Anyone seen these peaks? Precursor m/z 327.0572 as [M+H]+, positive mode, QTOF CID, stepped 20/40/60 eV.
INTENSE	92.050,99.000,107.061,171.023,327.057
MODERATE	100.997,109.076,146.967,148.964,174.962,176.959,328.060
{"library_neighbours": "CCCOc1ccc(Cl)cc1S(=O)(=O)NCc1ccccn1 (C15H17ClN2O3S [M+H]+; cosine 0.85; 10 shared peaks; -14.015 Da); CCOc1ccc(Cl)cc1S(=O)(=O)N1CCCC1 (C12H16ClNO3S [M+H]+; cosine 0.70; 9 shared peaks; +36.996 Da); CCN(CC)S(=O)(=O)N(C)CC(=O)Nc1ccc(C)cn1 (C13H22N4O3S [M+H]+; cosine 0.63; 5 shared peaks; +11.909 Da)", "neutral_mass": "326.0492", "formula": "C14H15ClN2O3S", "fragments": "174.962 C6H4ClO2S+; 146.967 C5H4ClOS+; 109.076 C6H9N2+; 107.061 C6H7N2+; 99.000 C5H4Cl+; 92.050 C6H6N+", "smiles": "c1cc(OCC)c(S(=O)(=O)NCc2ccccn2)cc1Cl", "name": "5-chloro-2-ethoxy-N-[(pyridin-2-yl)methyl]benzene-1-sulfonamide"}
